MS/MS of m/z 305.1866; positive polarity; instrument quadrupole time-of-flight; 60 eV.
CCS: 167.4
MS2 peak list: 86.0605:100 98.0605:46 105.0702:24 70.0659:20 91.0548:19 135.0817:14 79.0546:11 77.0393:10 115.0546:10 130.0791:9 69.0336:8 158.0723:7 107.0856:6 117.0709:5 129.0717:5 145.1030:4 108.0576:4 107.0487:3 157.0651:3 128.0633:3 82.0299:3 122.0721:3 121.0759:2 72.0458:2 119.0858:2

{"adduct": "[M+H]+", "formula": "C17H24N2O3", "smiles": "Cc1ccc(OCCCC(=O)NC2CCC(=O)NC2)cc1C"}
